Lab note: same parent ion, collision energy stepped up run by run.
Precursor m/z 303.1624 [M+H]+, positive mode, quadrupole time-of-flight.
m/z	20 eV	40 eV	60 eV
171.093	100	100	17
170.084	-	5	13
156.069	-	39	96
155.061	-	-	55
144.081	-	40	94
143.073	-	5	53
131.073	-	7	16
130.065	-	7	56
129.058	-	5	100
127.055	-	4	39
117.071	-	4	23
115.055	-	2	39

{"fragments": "170.084 C11H10N2+; 115.055 C6H8FO+", "formula": "C16H19FN4O", "smiles": "Cc1ccccc1-n1nccc1CN1CC(F)CC1C(N)=O"}
